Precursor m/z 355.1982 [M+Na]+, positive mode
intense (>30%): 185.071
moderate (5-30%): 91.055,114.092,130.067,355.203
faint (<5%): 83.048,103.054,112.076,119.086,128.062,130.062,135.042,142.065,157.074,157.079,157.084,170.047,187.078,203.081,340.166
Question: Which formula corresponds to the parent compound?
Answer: C19H28N2O3
Question: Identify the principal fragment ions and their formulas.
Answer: 185.071 C11H9N2O+, 130.067 C9H8N+, 91.055 C7H7+
Question: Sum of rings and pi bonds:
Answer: 7
Question: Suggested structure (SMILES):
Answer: CC1OCCCC1C(=O)N(C)Cc1ccccc1N1CCOCC1
Question: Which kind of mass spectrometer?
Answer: Bruker timsTOF Pro 2
Question: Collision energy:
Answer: stepped 20/40/60 eV
Question: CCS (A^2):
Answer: 189.2
